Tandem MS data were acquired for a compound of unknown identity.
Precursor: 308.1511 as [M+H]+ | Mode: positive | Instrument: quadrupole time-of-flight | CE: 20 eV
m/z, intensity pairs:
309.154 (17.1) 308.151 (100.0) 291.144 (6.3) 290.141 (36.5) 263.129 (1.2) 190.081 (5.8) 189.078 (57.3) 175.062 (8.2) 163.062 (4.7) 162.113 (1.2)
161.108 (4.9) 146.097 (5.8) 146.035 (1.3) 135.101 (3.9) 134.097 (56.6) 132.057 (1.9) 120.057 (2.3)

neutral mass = 307.1433
neutral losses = H2O (water) to 290.141
formula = C17H17N5O
smiles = CN1CCN(C(=O)c2nccn3ccnc23)Cc2ccccc21
